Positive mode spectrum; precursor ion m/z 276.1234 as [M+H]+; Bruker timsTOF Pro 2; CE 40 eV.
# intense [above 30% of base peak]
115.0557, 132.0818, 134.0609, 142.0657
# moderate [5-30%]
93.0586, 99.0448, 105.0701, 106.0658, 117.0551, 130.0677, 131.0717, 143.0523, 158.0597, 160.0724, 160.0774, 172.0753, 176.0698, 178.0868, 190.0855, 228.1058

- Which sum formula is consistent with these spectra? C15H17NO4
- Annotation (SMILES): C1(C(=O)O)CC1c1ccc(NC(=O)C2CCOC2)cc1
- Which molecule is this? rac-(1R,2R)-2-[4-(oxolane-3-amido)phenyl]cyclopropane-1-carboxylic acid
